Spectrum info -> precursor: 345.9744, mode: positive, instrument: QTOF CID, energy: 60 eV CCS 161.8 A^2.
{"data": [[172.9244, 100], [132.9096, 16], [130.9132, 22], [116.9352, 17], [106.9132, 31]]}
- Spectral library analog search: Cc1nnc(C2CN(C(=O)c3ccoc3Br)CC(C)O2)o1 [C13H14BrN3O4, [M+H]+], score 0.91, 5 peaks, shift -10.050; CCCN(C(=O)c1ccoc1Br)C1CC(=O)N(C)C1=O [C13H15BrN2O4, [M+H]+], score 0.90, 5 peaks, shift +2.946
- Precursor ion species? [M+H]+
- Neutral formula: C12H12BrNO4S
- Substructure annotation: amide; sulfone; furan; aryl bromide; alkyne
- Structure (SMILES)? C#CCN(C(=O)c1ccoc1Br)C1CCS(=O)(=O)C1
- Library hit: 2-bromo-N-(1,1-dioxo-1lambda6-thiolan-3-yl)-N-(prop-2-yn-1-yl)furan-3-carboxamide
